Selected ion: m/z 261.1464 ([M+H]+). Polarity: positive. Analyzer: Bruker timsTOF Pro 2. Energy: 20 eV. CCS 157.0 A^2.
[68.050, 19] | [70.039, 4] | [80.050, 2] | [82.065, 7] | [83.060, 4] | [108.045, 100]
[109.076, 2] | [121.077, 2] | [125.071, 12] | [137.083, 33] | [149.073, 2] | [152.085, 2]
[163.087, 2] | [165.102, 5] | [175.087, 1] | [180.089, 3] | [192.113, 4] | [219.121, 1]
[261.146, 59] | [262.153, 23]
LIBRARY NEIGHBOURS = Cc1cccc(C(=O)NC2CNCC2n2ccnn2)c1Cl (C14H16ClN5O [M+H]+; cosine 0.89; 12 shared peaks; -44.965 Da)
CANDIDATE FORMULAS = C14H19F3O (+1.2 ppm), C12H16N6O (+2.2 ppm), C11H21ClN4O (-4.9 ppm); 14 CHNOPSFCl formulas within 10 ppm
FORMULA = C12H16N6O
FRAGMENTS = 137.083 C6H9N4+; 108.045 C6H6NO+; 68.050 C4H6N+
RDBE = 8
GROUPS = amide, secondary amine, pyrrolidine
SMILES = n1(C)cccc1C(=O)NC1CNCC1n1ccnn1
